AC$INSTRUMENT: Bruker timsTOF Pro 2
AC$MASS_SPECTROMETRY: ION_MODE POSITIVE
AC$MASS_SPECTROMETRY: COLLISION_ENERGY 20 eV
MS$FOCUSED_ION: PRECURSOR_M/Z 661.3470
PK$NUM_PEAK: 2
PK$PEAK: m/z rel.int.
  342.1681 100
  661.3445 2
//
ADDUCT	[2M+Na]+
FORMULA	C18H25NO4
FRAGMENTS	342.1681 C18H25NNaO4+
